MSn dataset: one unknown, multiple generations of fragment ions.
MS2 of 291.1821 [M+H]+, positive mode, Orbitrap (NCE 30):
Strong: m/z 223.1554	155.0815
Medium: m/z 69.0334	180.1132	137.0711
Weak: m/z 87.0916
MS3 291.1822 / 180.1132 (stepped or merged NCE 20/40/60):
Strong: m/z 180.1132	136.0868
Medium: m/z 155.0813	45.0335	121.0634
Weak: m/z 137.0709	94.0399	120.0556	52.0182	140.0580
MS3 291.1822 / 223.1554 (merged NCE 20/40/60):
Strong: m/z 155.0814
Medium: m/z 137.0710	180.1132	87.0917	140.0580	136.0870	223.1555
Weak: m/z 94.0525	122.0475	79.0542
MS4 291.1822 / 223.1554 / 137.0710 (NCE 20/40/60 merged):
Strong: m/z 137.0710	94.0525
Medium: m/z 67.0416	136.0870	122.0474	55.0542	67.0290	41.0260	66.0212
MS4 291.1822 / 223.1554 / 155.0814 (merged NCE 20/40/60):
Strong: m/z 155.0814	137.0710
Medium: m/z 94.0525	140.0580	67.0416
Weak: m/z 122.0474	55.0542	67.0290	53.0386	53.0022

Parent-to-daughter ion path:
C15H23N4O2+, minus C6H9NO gives C9H14N3O+
C15H23N4O2+, minus C4H4O gives C11H19N4O+, minus C4H10N2 gives C7H9N2O+
formula: C15H22N4O2
smiles: CC(C)c1cc(C(=O)N2CCN(C(=O)C3CC3)CC2)n[nH]1
